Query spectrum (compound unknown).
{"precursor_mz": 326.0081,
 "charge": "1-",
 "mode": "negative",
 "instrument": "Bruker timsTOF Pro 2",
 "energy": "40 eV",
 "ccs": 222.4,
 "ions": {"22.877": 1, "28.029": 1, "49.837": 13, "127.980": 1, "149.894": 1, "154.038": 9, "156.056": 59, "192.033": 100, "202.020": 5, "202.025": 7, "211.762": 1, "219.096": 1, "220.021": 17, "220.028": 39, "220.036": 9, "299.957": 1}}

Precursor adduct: [M+Cl]-
Give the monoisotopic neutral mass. 291.0386
Calculated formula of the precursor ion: C11H9Cl2F3N3O-
What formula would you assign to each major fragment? 220.028 C10H7ClN3O-, 192.033 C9H7ClN3-, 156.056 C9H6N3-
Any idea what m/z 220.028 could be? C10H7ClN3O-
Neutral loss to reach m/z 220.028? CH2ClF3
Anyone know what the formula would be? C11H9ClF3N3O
Double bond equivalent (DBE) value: 7
Key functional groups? alcohol, pyridine, trifluoromethyl, aryl chloride
Deduced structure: OC(CNc1ccc2cc(Cl)cnc2n1)C(F)(F)F
